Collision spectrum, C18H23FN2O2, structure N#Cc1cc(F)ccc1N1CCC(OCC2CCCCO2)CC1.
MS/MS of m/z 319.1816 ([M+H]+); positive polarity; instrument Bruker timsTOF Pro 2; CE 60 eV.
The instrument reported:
95.029 17
120.025 11
122.040 53
135.048 9
147.036 31
148.034 7
149.051 100
161.057 10
162.061 8
185.063 18
186.071 13
187.068 12
